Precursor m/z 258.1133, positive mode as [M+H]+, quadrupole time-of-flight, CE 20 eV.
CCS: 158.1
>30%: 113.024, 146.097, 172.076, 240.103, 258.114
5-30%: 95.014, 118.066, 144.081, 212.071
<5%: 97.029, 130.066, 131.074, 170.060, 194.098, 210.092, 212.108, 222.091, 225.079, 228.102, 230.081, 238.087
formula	C15H15NO3
smiles	O=C(O)C1(C(=O)N2CC3(CC3)c3ccccc32)CC1
